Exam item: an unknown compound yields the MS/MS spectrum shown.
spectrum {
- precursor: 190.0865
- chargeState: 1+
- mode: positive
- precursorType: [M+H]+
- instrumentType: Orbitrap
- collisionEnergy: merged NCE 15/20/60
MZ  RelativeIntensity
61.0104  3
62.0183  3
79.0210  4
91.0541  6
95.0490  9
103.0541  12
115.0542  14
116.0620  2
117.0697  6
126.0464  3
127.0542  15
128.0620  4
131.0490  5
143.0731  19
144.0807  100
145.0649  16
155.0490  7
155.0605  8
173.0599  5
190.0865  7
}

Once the [M+H]+ adduct is accounted for, M = 190.0865 - 1.0073 = 189.0792 Da.
Neutral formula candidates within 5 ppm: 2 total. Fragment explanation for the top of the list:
C11H11NO2 +1.3 ppm, 90%
C8H12FNO3 -4.7 ppm, 4%
m/z 144.0807: C10H10N+ (C11H11NO2); unassigned (C8H12FNO3).
Formula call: C11H11NO2 | +1.3 ppm | RDBE 7
Interpreting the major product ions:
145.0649 C10H9O+, loss of CH3NO
144.0807 C10H10N+, loss of formic acid (or H2O + CO) (CH2O2)
143.0731 C10H9N+, loss of CH3O2
127.0542 C10H7+, loss of CH5NO2
115.0542 C9H7+, loss of glycine (C2H5NO2)
Structure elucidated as C#Cc1ccc(CC(N)C(=O)O)cc1; its formula is C11H11NO2.
